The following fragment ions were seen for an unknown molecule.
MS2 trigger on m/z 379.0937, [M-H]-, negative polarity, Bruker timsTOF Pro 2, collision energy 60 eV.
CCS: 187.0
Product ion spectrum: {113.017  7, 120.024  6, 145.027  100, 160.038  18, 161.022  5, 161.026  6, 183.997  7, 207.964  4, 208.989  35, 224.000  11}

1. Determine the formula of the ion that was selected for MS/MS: C15H18F3N2O4S-
2. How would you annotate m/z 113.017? C4H5N2S-
3. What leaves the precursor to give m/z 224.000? C8H13NO2
4. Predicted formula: C15H19F3N2O4S
5. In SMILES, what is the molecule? O=C(O)CCCN1CCN(S(=O)(=O)c2cccc(C(F)(F)F)c2)CC1
